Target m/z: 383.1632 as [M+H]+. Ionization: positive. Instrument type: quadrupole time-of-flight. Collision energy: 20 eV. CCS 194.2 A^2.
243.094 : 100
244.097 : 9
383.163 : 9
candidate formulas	C19H19FN6O2 (+1.5 ppm), C12H27N6O4PS (+1.9 ppm), C14H27F4O5P (+7.1 ppm); 105 CHNOPSFCl formulas within 10 ppm
formula	C19H19FN6O2
fragments	243.094 C14H12FN2O+
smiles	O=C(c1nn(-c2cccc(F)c2)c2c1CCCC2)N1CCn2c(n[nH]c2=O)C1
